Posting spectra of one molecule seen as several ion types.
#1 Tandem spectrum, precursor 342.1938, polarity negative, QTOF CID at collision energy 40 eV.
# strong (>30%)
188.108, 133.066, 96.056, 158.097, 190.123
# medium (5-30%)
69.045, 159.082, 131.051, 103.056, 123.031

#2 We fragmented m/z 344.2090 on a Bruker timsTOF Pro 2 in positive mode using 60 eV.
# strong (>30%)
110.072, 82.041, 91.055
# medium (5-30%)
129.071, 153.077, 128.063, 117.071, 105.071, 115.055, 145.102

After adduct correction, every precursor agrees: 343.2011 from 342.1938 as [M-H]-; 343.2017 from 344.2090 as [M+H]+.
Q: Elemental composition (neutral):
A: C18H25N5O2
Q: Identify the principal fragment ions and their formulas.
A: from the [M-H]- precursor, 190.123 C12H16NO-; 188.108 C12H14NO-; 158.097 C11H12N-; 133.066 C9H9O-; 96.056 C4H6N3-
Q: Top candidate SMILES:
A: CCn1ncnc1CNC(=O)N1CCC(c2ccccc2)C(CO)C1
